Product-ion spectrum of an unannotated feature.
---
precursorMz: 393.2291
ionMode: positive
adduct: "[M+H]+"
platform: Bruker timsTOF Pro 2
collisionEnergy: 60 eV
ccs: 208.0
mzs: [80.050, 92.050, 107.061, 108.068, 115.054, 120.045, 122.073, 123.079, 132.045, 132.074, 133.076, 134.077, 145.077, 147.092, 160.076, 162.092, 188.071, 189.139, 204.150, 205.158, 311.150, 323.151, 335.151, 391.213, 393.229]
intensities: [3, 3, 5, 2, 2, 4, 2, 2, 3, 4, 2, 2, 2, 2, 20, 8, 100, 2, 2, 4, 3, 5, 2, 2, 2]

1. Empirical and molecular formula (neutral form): C23H28N4O2
2. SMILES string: O=C(NCc1ccnc(N2CCCCCC2)c1)c1ccc(N2CCCC2=O)cc1
